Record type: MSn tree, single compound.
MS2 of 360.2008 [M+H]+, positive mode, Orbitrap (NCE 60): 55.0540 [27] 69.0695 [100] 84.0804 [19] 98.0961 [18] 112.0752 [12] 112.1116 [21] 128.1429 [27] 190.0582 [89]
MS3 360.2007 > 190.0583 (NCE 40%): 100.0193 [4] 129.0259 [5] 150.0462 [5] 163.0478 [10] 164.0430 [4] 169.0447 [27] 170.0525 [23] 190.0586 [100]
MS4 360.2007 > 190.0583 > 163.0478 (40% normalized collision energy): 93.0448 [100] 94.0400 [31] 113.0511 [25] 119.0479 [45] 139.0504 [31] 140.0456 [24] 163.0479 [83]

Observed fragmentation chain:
C16H25F3N5O+ -(C9H18N2O)-> C7H7F3N3+ -(CHN)-> C6H6F3N2+
1. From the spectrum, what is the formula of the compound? C16H24F3N5O
2. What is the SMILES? CC1(C)CCCN(C(=O)NCCNc2nccc(C(F)(F)F)n2)CC1
